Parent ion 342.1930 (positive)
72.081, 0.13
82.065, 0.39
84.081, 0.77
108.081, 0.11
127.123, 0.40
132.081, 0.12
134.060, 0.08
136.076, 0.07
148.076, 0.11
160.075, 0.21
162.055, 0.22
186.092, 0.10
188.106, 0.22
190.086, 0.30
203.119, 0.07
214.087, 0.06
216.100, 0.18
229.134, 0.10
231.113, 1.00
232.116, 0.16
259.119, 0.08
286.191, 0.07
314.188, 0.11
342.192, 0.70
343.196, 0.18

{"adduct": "[M+H]+", "candidate_formulas": "C12H29Cl2N7 (-1.2 ppm), C18H23N5O2 (+1.6 ppm), C13H23F4N5O (+5.4 ppm), C11H28N5O5P (+8.6 ppm); 32 CHNOPSFCl formulas within 10 ppm", "formula": "C18H23N5O2", "precursor_ion": "C18H24N5O2+", "fragments": "162.055 C9H8NO2+; 84.081 C5H10N+; 82.065 C5H8N+", "diagnostic_ions": "84.081 = tetrahydropyridinium (piperidine type)", "smiles": "Cc1c(C(=O)Nc2ccc3c(c2)CCCO3)nnn1C1CCNCC1", "instrument": "Bruker timsTOF Pro 2", "collision_energy": "stepped 20/40/60 eV", "ccs": "200.3"}
